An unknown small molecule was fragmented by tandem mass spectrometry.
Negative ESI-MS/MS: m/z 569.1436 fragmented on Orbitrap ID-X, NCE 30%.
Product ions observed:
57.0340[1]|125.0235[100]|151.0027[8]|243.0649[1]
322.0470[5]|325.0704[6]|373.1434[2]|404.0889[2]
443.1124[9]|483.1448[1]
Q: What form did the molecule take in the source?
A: [M-H]-
Q: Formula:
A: C32H26O10
Q: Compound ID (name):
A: (-)-CHAMAEJASMENIN B
Q: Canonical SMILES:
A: c1c(O)cc(O)c2c1OC(c1ccc(OC)cc1)C(C1C(=O)c3c(O)cc(O)cc3OC1c1ccc(OC)cc1)C2=O
